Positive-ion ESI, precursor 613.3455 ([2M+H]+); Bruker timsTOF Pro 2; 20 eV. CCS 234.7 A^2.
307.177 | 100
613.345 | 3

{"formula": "C15H22N4O3", "fragments": "307.177 C15H23N4O3+"}
